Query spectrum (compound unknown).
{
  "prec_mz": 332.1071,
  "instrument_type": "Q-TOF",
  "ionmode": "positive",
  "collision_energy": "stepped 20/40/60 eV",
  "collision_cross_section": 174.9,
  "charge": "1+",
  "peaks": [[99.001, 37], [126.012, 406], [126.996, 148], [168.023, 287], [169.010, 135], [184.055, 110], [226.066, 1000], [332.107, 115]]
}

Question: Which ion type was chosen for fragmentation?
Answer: [M+H]+
Question: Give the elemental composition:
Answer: C16H17N3O3S
Question: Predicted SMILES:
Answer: CC(=O)Nc1nc(C(=O)N2Cc3ccccc3OCC2C)cs1
